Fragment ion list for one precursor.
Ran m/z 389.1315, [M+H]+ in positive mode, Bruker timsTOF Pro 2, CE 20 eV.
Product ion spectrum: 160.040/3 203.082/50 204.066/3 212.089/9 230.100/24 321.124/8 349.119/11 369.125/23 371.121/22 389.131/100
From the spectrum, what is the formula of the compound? C20H18F2N2O4
Give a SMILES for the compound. n1oc2ccccc2c1CC(=O)N1CCOC(c2cccc(OC(F)F)c2)C1
